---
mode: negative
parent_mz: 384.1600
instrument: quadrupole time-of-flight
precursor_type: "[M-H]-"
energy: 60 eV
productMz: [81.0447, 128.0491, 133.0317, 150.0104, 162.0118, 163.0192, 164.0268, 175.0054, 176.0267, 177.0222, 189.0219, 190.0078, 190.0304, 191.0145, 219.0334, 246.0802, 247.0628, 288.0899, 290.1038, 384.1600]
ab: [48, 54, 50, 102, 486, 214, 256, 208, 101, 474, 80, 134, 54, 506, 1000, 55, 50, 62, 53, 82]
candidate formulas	C20H24ClN5O (+0.9 ppm), C16H30F2NO3PS (+5.4 ppm), C17H27F4NO2S (-6.7 ppm); 81 CHNOPSFCl formulas within 10 ppm
formula	C20H24ClN5O
precursor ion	C20H23ClN5O-
smiles	Cn1cc(CN2CCCN(C(=O)Cc3c[nH]c4ccc(Cl)cc34)CC2)cn1
